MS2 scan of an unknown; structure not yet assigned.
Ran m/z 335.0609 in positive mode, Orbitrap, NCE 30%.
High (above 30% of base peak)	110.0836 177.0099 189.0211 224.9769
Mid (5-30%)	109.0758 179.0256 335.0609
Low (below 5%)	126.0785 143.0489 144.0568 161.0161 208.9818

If [M+H]+ is correct, the neutral compound is 335.0609 - 1.0073 = 334.0536 Da.
53 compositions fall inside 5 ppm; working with C16H15ClN2O2S (-2.0 ppm; RDBE 10).
Given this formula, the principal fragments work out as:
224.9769 C10H6ClO2S+, loss of C6H10N2
208.9818 C10H6ClOS+, loss of C6H10N2O
110.0836 C6H10N2+, loss of C10H6ClO2S
109.0758 C6H9N2+, loss of C10H7ClO2S
Confirmed: CCc1nc(C)cn1S(=O)(=O)c1ccc(Cl)c2ccccc12 (C16H15ClN2O2S).
